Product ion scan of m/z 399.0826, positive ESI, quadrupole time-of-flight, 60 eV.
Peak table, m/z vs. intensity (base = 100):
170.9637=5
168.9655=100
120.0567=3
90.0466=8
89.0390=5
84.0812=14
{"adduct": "[M+H]+", "neutral_mass": "398.0742", "precursor_ion": "C19H20BrN4O+", "fragments": "168.9655 C7H6Br+, 90.0466 C7H6+, 89.0390 C7H5+, 84.0812 C5H10N+", "diagnostic_ions": "84.0812 = tetrahydropyridinium (piperidine type)", "formula": "C19H19BrN4O", "rdbe": "12", "groups": "amide, nitrile, benzene ring, pyridine, piperidine, aryl bromide", "smiles": "c1(Br)ccc(CC(=O)N2CCC(Nc3ccc(C#N)cn3)CC2)cc1"}
